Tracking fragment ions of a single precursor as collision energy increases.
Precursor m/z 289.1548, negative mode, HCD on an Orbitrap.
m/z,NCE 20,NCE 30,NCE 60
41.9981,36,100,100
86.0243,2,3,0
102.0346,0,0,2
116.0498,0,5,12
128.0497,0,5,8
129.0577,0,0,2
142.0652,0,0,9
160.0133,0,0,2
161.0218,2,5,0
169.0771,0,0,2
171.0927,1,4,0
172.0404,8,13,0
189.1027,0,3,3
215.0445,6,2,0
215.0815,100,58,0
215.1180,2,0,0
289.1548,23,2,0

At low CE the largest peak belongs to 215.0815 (C12H11N2O2-); by high CE, 41.9981 (CNO-) is largest.
ADDUCT: [M-H]-
FORMULA: C16H22N2O3
SMILES: CC(C)(C)OC(=O)NC(CO)Cc1c[nH]c2ccccc12
NAME: Boc-d-tryptophanol
